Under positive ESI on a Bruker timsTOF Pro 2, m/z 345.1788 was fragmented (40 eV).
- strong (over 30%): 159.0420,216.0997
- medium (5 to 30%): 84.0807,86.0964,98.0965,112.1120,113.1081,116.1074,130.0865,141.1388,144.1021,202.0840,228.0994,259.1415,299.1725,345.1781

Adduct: [M+H]+
Formula: C17H23F3N2O2
Fragments: 299.1725 C16H22F3N2+, 216.0997 C11H13F3N+, 159.0420 C8H6F3+
Neutral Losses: CH2O2 (formic acid (or H2O + CO)) to 299.1725
Groups: carboxylic acid; tertiary amine; benzene ring; trifluoromethyl
Name: 2-(4-{[4-(trifluoromethyl)phenyl]methyl}-1,4-diazepan-1-yl)butanoic acid
Smiles: c1cc(CN2CCCN(C(CC)C(=O)O)CC2)ccc1C(F)(F)F
